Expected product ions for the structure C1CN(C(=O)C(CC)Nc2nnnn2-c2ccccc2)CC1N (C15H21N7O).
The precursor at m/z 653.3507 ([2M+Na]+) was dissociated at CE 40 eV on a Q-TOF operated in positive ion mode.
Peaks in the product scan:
Small peaks (below 5%): 192.110. Big peaks (above 30% of base peak): 338.170, 164.080.
